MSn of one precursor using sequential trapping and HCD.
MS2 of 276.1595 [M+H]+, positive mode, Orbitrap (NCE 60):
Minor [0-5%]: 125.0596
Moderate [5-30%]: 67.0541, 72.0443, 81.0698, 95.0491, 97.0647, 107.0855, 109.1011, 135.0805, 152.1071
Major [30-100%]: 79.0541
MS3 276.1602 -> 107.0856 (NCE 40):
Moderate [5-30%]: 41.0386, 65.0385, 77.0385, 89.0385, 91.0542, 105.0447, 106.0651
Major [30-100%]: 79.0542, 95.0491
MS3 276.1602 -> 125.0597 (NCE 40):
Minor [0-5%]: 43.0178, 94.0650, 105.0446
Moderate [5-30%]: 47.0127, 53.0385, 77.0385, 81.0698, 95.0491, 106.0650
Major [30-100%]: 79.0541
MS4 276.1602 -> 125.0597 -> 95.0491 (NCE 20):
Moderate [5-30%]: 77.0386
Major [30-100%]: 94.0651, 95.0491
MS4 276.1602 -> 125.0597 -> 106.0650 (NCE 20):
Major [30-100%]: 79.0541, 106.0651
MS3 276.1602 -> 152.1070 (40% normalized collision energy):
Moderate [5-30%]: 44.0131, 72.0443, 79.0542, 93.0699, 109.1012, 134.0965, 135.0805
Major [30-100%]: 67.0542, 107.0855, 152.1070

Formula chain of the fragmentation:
C16H22NO3+ -(C8H11NO3)-> C8H11+
C16H22NO3+ -(C9H13NO)-> C7H9O2+ -(CH2O)-> C6H7O+
C16H22NO3+ -(C7H8O2)-> C9H14NO+
{"formula": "C16H21NO3", "name": "(1RS,5SR)-5-[(1RS&,2RS&,4RS&)-bicyclo[2.2.2]oct-5-ene-2-amido]cyclohex-3-ene-1-carboxylic acid", "smiles": "O=C(O)C1CC=CC(NC(=O)C2CC3C=CC2CC3)C1"}
